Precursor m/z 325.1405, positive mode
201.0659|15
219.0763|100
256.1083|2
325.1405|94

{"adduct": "[M+H]+", "neutral_mass": "324.1335", "formula": "C16H16N6O2", "precursor_ion": "C16H17N6O2+", "smiles": "COc1ccccc1-c1cc(C(=O)N2CC(n3nccn3)C2)[nH]n1", "instrument": "Orbitrap ID-X", "collision_energy": "20% (normalized)"}
